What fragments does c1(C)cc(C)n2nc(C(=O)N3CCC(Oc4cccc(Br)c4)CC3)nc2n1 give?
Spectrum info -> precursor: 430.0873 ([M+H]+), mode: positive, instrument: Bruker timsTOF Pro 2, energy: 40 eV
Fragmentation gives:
strong (>30%): 175.062 [C8H7N4O+] 204.088 [C9H10N5O+]
medium (5-30%): 110.061 [C6H8NO+] 193.072 258.136 [C13H16N5O+]
weak (<5%): 149.083 [C7H9N4+] 192.088 [C8H10N5O+] 430.088 [C19H21BrN5O2+]
CCS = 197.1
